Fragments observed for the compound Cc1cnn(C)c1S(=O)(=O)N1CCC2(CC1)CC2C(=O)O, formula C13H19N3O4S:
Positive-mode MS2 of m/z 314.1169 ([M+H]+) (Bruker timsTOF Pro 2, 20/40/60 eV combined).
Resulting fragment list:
77.039 10 C6H5+
79.054 14 C6H7+
81.070 19 C6H9+
93.070 14 C7H9+
95.061 13 C5H7N2+
96.068 9 C5H8N2+
97.076 16 C5H9N2+
108.081 17 C7H10N+
109.065 17 C7H9O+
109.089 8 C7H11N+
111.056 35
136.076 20 C8H10NO+
137.084 30 C8H11NO+
159.023 71
188.050 62 C6H10N3O2S+
202.066 9 C7H12N3O2S+
268.112 43 C12H18N3O2S+
296.107 100 C13H18N3O3S+
314.118 57 C13H20N3O4S+
CCS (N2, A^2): 170.1
